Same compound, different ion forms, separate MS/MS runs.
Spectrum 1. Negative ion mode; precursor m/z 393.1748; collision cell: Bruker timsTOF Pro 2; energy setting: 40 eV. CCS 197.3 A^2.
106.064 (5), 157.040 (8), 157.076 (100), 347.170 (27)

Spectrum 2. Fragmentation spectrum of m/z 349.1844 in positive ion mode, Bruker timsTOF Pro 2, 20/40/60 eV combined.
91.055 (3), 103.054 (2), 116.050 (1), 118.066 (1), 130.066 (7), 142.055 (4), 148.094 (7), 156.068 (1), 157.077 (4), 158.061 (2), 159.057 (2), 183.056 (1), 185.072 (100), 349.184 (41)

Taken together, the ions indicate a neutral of 348.1766 from 393.1748 as [M+HCOO]-, 348.1771 from 349.1844 as [M+H]+.
- Neutral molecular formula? C18H22F2N4O
- Assign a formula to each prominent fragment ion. from the [M+H]+ precursor, 185.072 C11H9N2O+; 157.077 C10H9N2+; 148.094 C7H12F2N+; 142.055 C6H7FN2O+
- In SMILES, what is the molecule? Cc1ccccc1-n1cc(C(=O)NC2CCN(CC(F)F)CC2)cn1
